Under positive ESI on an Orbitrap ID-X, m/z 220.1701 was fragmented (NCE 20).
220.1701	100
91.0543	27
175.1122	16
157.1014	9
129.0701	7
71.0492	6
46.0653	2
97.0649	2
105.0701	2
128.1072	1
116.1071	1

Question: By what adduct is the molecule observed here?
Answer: [M+H]+
Question: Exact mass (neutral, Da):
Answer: 219.1623
Question: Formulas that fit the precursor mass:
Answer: C14H21NO (+2.3 ppm), C11H22FNO2 (-2.9 ppm)
Question: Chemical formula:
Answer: C14H21NO
Question: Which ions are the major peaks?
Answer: 175.1122 C12H15O+; 157.1014 C12H13+; 91.0543 C7H7+
Question: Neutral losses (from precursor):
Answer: C2H7N (dimethylamine or ethylamine) to 175.1122
Question: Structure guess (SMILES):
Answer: CCNC(Cc1ccccc1)C1CCCO1
Question: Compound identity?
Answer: Zylofuramine
